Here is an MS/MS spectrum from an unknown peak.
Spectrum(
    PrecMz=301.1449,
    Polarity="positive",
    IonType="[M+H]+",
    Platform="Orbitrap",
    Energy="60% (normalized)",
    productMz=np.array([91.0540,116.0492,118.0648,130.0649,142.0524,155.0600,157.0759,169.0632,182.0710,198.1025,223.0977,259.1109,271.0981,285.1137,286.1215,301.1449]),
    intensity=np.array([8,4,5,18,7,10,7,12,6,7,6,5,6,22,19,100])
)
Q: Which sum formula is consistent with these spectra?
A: C19H16N4
Q: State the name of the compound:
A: 8-methyl-7-(4-methylphenyl)-6-phenyl-7H-purine
Q: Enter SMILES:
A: Cc1ccc(-n2c(C)nc3ncnc(-c4ccccc4)c32)cc1
